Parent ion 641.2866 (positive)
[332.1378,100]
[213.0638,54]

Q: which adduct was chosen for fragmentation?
[2M+Na]+
Determine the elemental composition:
C18H19N3O2
Product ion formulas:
332.1378 C18H19N3NaO2+; 213.0638 C10H10N2NaO2+
Functional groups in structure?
amide; urea; benzene ring
Output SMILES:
C1c2ccccc2CN1C(=O)NCCc1cccc(C(N)=O)c1
Which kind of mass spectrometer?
Bruker timsTOF Pro 2
Collision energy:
60 eV
Collision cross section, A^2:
243.5
